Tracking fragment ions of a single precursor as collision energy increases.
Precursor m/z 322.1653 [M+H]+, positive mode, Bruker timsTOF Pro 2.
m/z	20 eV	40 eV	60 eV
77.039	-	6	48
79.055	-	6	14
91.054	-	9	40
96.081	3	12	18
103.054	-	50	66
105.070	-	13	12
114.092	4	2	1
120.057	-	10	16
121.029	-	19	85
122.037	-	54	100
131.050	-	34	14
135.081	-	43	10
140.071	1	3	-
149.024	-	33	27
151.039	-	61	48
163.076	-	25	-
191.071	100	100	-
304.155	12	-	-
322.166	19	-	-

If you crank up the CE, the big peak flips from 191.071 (C11H11O3+) to 122.037 (C7H6O2+).
{"fragments": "304.155 C17H22NO4+; 191.071 C11H11O3+; 163.076 C10H11O2+; 151.039 C8H7O3+; 149.024 C8H5O3+; 135.081 C9H11O+; 131.050 C9H7O+; 122.037 C7H6O2+", "formula": "C17H23NO5", "smiles": "C=CCOc1ccc(C(=O)N2CCCC(O)(CO)C2)cc1OC"}
